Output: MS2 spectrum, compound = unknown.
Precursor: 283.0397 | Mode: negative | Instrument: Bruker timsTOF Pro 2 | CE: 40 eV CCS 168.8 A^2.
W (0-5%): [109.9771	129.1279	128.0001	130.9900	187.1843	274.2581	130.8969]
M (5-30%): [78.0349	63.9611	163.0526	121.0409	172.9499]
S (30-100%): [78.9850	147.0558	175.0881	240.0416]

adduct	[M-H]-
formula	C11H12N2O5S
smiles	O=C(O)c1cccc(C(=O)NC2CCS(=O)(=O)C2)n1
